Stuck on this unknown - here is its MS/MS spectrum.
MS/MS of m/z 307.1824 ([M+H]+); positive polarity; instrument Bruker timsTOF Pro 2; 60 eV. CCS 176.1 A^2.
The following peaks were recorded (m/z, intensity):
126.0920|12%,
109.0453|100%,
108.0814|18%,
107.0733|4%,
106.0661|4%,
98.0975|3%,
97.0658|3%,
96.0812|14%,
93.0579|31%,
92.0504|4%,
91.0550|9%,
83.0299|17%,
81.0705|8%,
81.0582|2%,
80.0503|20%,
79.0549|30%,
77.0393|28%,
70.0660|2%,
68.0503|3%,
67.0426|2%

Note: [M+H]+ assumed; M = 307.1824 - 1.0073 = 306.1751 Da.
Accurate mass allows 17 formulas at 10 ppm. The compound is C17H23FN2O2 (+2.5 ppm, 7 rings plus double bonds).
Sub-formulas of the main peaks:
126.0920 C7H12NO+, loss of C10H12FNO
109.0453 C7H6F+, loss of C10H18N2O2; fluorobenzyl
107.0733 C7H9N+, loss of C10H15FNO2
96.0812 C6H10N+, loss of C11H14FNO2
81.0705 C6H9+, loss of C11H15FN2O2
Give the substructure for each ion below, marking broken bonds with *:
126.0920 *CN1CC(O)C2(CC2)C1
109.0453 *Cc1cccc(F)c1
107.0733 *CN1CC(*)C2(CC2)C1
96.0812 *C1CN(*)CC12CC2
Answer: N-ethyl-N-[(3-fluorophenyl)methyl]-2-{7-hydroxy-5-azaspiro[2.4]heptan-5-yl}acetamide; C17H23FN2O2; CCN(Cc1cccc(F)c1)C(=O)CN1CC(O)C2(CC2)C1
